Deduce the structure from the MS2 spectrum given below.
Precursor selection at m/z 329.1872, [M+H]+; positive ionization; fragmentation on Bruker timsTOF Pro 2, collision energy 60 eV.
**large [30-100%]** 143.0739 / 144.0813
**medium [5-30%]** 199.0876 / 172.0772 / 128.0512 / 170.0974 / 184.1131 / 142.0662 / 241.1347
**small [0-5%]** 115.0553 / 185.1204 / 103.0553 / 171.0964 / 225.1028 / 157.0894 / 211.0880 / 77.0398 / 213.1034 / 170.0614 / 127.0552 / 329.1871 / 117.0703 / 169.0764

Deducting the [M+H]+ adduct from the precursor gives 329.1872 - 1.0073 = 328.1799 Da.
Candidates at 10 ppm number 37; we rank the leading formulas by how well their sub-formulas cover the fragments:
C19H24N2O3 +3.8 ppm, 95%
C17H21FN6 -3.8 ppm, 87%
C12H21FN8O2 +8.5 ppm, 75%
The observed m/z 172.0772 matches C11H10NO+, which is contained in C19H24N2O3 and absent from C17H21FN6.
Most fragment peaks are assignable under C19H24N2O3, so it is kept (+3.8 ppm, RDBE 9).
Main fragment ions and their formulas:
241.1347 C15H17N2O+, loss of C4H8O2
199.0876 C12H11N2O+, loss of C7H14O2
172.0772 C11H10NO+, loss of C8H15NO2
144.0813 C10H10N+, loss of C9H15NO3
143.0739 C10H9N+, loss of C9H16NO3
142.0662 C10H8N+, loss of C9H17NO3
128.0512 C9H6N+, loss of C10H19NO3
Assign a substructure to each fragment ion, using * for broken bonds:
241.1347 *N(CC(*)(C)C)C(=O)c1ccc2nc(C)ccc2c1
172.0772 *C(=O)c1ccc2nc(C)ccc2c1
144.0813 *c1ccc2nc(C)ccc2c1
143.0739 *c1ccc2nc(C)ccc2c1
Output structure COCC1CN(C(=O)c2ccc3nc(C)ccc3c2)CC(C)(C)O1, formula C19H24N2O3.
